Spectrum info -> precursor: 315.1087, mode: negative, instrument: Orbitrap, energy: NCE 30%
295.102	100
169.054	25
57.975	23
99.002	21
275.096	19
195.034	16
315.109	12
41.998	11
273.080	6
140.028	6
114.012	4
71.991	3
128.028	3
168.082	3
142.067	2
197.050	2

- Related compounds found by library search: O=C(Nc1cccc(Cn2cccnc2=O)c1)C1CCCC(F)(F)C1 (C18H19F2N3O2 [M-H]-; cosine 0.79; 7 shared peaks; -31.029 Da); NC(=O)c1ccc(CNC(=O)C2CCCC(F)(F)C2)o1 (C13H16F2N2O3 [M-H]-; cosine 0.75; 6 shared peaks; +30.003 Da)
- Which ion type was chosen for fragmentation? [M-H]-
- Possible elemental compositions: C17H23Cl2F (-0.3 ppm), C12H20ClF3N2O2 (-1.8 ppm), C13H18F2N4OS (-3.0 ppm), C11H21FO9 (-3.1 ppm), C13H15F3N4O2 (+4.0 ppm); 24 CHNOPSFCl formulas within 5 ppm
- Give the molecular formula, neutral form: C13H18F2N4OS
- Identify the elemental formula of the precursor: C13H17F2N4OS-
- Anything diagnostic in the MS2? 41.998 = cyanate
- Structure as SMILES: Cc1nnc(N2CC(NC(=O)C3CCC(F)(F)CC3)C2)s1
